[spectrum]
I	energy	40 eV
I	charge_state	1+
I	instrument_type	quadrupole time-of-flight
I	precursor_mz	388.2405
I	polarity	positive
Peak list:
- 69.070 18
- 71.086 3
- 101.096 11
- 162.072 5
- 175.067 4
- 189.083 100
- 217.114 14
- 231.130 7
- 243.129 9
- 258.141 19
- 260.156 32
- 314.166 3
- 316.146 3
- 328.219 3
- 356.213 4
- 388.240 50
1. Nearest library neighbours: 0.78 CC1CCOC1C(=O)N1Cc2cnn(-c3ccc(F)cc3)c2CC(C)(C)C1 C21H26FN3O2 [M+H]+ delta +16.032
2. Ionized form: [M+H]+
3. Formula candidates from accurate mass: C21H35ClFNO2 (-2.1 ppm), C22H30FN3O2 (+2.6 ppm), C12H34N7O5P (-6.9 ppm), C20H38NO2PS (-7.4 ppm), C15H35F2N5S2 (+7.8 ppm); 47 CHNOPSFCl formulas within 10 ppm
4. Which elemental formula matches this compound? C22H30FN3O2
5. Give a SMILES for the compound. COC(CC(C)C)C(=O)N1Cc2cnn(-c3ccccc3F)c2CC(C)(C)C1
